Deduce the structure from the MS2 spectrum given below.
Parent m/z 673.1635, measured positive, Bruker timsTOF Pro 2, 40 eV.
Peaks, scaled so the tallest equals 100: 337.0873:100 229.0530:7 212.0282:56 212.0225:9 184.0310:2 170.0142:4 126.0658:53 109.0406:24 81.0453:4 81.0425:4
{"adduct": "[2M+H]+", "formula": "C15H14ClFN4O2", "smiles": "O=C(Cc1ccn[nH]1)NC1CC(=O)N(c2ccc(Cl)c(F)c2)C1"}
